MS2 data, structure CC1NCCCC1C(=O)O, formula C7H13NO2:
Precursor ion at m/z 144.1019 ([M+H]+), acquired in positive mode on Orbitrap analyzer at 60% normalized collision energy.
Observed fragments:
55.0540: 100.0 | 56.0493: 61.4 | 98.0962: 54.1 | 70.0649: 50.7 | 58.0649: 28.2 | 44.0494: 23.9 | 59.0490: 14.7 | 42.0337: 12.9 | 82.0649: 9.9 | 69.0696: 8.7 | 55.0177: 7.8 | 43.0177: 7.3 | 79.0540: 7.1 | 41.0385: 6.6 | 53.0384: 6.3 | 81.0696: 6.2
